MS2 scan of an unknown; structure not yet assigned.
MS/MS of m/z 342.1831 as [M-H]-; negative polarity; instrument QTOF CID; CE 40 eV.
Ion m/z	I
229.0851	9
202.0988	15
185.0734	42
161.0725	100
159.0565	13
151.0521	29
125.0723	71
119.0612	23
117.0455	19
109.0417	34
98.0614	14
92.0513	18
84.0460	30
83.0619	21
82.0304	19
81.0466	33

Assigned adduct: [M-H]-. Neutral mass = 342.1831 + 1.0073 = 343.1904 Da.
The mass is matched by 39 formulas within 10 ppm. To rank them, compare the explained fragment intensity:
C19H25N3O3 +2.3 ppm, 100%
C13H26N7O2P +5.3 ppm, 98%
C12H22FN9O2 +6.8 ppm, 98%
Final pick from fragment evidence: C19H25N3O3, at +2.3 ppm, RDBE 9.
Key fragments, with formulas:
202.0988 C11H12N3O-, loss of C8H12O2
185.0734 C11H9N2O-, loss of C8H15NO2
161.0725 C9H9N2O-, loss of C10H15NO2
151.0521 C7H7N2O2-, loss of C12H17NO
109.0417 C5H5N2O-, loss of C14H19NO2
84.0460 C4H6NO-, loss of C15H18N2O2
83.0619 C4H7N2-, loss of C15H17NO3
82.0304 C4H4NO-, loss of C15H20N2O2
81.0466 C4H5N2-, loss of C15H19NO3
Fragment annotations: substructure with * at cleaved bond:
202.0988 *NCc1cc(=O)n(-c2ccccc2)n1C
185.0734 *Cc1cc(=O)n(-c2ccccc2)n1C
161.0725 *c1cc(=O)n(-c2ccccc2)n1*
109.0417 *Cc1cc(=O)n(*)n1C
With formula C19H25N3O3, the structure that explains the spectrum is Cn1c(CNC(=O)CC2(O)CCCCC2)cc(=O)n1-c1ccccc1.
